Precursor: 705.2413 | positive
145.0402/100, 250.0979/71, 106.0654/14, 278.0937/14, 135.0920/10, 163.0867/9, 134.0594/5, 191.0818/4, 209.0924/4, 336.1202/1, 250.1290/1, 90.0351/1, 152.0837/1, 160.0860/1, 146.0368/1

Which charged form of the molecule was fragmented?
[2M+H]+
Neutral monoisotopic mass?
352.1172
Empirical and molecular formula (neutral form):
C18H16N4O4
What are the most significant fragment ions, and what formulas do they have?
278.0937 C16H12N3O2+, 250.0979 C15H12N3O+, 145.0402 C8H5N2O+, 135.0920 C8H11N2+, 106.0654 C7H8N+
Which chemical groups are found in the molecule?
carboxylic acid; amide; benzene ring; pyrazole
Give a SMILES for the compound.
O=C(O)CNC(=O)Cc1ccc(NC(=O)c2n[nH]c3ccccc23)cc1
Which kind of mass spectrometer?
Bruker timsTOF Pro 2
CE:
60 eV
CCS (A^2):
265.2
